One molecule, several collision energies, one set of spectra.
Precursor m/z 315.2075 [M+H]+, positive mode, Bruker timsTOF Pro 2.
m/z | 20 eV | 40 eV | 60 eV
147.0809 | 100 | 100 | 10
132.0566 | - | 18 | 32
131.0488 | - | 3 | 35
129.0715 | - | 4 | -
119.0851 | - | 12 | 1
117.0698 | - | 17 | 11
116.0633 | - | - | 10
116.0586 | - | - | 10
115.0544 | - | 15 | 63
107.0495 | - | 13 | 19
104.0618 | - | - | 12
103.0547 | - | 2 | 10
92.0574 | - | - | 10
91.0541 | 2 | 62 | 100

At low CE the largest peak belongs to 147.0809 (C10H11O+); by high CE, 91.0541 (C7H7+) is largest.
- Suggest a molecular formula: C19H26N2O2
- Can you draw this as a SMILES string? COc1ccccc1C=CCN1CCCN(C(=O)C2CC2)CC1
